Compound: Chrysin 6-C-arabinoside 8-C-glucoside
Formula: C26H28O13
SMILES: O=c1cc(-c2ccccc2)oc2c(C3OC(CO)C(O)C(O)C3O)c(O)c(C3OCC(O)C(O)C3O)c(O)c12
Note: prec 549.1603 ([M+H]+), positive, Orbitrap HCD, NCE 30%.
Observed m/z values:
393.0969,1.00 = C22H17O7+;411.1073,0.90 = C22H19O8+;363.0858,0.60 = C21H15O6+;375.0861,0.54 = C22H15O6+;309.0755,0.41 = C18H13O5+;465.1177,0.28 = C25H21O9+;495.1281,0.22 = C26H23O10+;333.0752,0.22 = C20H13O5+;417.0977,0.16;321.0758,0.15 = C19H13O5+;339.0858,0.14 = C19H15O6+;291.0655,0.13 = C18H11O4+;345.0754,0.12 = C21H13O5+;477.1186,0.11 = C26H21O9+;279.0652,0.11 = C17H11O4+;447.1066,0.11;429.0995,0.08;483.1281,0.07 = C25H23O10+;459.1095,0.06
